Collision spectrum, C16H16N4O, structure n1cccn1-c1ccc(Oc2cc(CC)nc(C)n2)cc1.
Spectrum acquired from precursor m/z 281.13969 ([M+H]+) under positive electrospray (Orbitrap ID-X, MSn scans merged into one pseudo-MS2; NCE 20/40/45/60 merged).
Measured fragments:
63.02287 12 C5H3+
89.03850 26
90.03377 5 C6H4N+
115.05416 2
116.04940 25
117.04466 8 C7H5N2+
134.05994 14
135.05518 5 C7H7N2O+
142.05247 13 C9H6N2+
143.06028 24 C9H7N2+
184.08696 100
281.13978 47 C16H17N4O+
